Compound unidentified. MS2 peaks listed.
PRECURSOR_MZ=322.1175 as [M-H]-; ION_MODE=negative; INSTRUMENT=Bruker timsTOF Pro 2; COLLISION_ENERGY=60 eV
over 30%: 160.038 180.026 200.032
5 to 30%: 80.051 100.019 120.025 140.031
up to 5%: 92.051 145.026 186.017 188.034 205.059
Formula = C16H16F3N3O
Smiles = O=C(CN1CCn2cccc2C1)Nc1ccc(C(F)(F)F)cc1
